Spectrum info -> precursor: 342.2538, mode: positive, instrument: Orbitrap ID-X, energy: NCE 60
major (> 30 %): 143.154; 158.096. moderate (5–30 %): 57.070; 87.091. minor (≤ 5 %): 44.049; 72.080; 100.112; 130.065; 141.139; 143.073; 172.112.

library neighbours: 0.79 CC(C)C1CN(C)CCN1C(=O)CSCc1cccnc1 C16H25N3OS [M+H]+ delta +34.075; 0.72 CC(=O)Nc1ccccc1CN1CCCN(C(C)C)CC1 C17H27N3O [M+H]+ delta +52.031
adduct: [M+H]+
candidate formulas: C21H31N3O (-0.6 ppm), C11H29F2N9O (+0.6 ppm), C13H33ClFN7 (-1.4 ppm), C18H32FN3O2 (-3.9 ppm), C14H28FN9 (+4.0 ppm); 6 CHNOPSFCl formulas within 5 ppm
formula: C21H31N3O
diagnostic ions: 57.070 = butyl cation
groups: amide, tertiary amine, benzene ring, indole, piperazine
smiles: CCn1ccc2ccc(CCC(=O)N3CCN(CC(C)C)CC3)cc21
name: 3-(1-ETHYL-1H-INDOL-6-YL)-1-[4-(2-METHYLPROPYL)PIPERAZIN-1-YL]PROPAN-1-ONE
